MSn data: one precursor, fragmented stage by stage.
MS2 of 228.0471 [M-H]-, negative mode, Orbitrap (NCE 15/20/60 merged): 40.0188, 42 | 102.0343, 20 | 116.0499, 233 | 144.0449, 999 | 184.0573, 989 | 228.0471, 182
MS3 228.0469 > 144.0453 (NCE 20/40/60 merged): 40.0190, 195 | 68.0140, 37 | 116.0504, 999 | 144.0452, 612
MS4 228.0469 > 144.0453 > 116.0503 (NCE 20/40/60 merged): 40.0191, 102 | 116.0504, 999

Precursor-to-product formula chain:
C10H8F2NO3- -(CH2F2O2)-> C9H6NO- -(CO)-> C8H6N-
- Top-ranked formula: C10H9F2NO3
- SMILES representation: CC(=O)Nc1ccccc1C(F)(F)C(=O)O
